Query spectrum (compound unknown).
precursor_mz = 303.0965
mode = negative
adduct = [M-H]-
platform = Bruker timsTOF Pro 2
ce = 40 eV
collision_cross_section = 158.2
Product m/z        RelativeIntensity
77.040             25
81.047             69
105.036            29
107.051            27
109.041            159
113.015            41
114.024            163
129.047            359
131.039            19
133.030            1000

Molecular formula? C13H15F3N2O3. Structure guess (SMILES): CN(CC(F)(F)F)C(=O)CNC(=O)Cc1ccccc1O.
